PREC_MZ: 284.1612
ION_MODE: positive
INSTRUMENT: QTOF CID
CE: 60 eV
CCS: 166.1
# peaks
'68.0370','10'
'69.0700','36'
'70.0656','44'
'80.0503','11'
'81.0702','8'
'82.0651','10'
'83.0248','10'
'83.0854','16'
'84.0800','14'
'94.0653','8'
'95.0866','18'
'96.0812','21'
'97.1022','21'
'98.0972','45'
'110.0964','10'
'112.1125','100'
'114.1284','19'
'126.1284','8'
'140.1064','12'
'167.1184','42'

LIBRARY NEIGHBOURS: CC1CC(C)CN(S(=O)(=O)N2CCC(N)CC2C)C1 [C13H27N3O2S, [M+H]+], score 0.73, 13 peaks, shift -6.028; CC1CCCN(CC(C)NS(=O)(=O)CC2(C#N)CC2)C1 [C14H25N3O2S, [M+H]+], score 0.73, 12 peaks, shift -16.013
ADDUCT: [M+H]+
NEUTRAL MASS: 283.1532
CANDIDATE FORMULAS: C10H22FN3O5 (-1.5 ppm), C13H21N3O4 (+2.5 ppm), C12H26ClNO4 (-3.9 ppm), C13H21F4NO (-7.1 ppm), C13H24ClF2NO (+8.7 ppm); 17 CHNOPSFCl formulas within 10 ppm
FORMULA: C13H21N3O4
SMILES: COCc1nn(CC(=O)N2CC(C)CC(C)C2)c(=O)o1
